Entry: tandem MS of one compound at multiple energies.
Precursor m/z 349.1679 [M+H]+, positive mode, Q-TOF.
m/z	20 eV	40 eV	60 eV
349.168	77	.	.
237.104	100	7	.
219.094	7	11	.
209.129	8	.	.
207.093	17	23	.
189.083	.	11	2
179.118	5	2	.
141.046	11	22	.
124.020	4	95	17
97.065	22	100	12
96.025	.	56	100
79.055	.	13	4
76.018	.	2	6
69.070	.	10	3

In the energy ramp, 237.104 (C12H14FN2O2+) starts as the base peak and 96.025 (C5H3FN+) ends as it.
{"formula": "C17H21FN4O3", "smiles": "CC(C)c1noc(C(NC(=O)c2ccc(F)cn2)C2CCOCC2)n1"}
